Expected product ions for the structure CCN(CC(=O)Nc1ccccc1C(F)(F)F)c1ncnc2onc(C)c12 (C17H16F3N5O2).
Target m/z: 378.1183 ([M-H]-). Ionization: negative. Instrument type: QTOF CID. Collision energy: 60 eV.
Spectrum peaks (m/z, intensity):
100.0190:12[C7H2N-] 104.0262:7 106.0413:31[C5H4N3-] 107.0259:13 119.0492:19[C8H7O-] 120.0228:62 122.0363:22[C5H4N3O-] 133.0283:24 134.0362:19[C6H4N3O-] 140.0321:14[C7H4F2N-] 145.0161:42[C6HN4O-] 146.0365:53[C7H4N3O-] 147.0312:42[C6H3N4O-] 148.0394:42 149.0470:73[C6H5N4O-] 150.0666:8 159.0313:10[C7H3N4O-] 160.0384:73[C7H5F3N-] 161.0465:100[C7H5N4O-] 177.0779:16[C8H9N4O-]
CCS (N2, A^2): 180.1
